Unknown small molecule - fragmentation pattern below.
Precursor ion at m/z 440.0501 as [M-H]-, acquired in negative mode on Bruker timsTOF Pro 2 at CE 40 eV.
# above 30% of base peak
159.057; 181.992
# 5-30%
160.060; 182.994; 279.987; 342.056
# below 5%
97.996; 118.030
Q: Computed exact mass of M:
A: 441.0565
Q: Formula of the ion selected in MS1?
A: C19H14N5O4S2-
Q: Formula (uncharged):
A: C19H15N5O4S2
Q: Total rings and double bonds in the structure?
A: 15
Q: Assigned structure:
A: O=C(Cc1n[nH]c(=O)c2ccccc12)Nc1ccc(S(=O)(=O)Nc2nccs2)cc1
